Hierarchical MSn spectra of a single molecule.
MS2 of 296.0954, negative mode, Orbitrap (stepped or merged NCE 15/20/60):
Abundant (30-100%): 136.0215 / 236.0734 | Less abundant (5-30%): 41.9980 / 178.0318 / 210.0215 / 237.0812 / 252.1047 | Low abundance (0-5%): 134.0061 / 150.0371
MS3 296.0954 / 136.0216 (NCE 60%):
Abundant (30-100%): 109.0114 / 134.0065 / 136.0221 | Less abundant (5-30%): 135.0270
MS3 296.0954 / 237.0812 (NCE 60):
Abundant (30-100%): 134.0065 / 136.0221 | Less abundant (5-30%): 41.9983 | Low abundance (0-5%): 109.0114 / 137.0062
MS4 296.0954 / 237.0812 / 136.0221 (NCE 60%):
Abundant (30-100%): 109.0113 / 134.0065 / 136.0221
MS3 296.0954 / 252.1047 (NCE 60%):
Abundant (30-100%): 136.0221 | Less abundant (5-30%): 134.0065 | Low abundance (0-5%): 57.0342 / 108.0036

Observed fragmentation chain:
C14H18NO4S-, minus C7H12O4 gives C7H6NS-
C14H18NO4S-, minus C2H3O2 gives C12H15NO2S-, minus C5H9O2 gives C7H6NS-
C14H18NO4S-, minus CO2 gives C13H18NO2S-
Question: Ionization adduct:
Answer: [M-H]-
Question: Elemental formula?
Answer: C14H19NO4S
Question: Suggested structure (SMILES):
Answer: CSc1ccc(C(NC(=O)OC(C)(C)C)C(=O)O)cc1
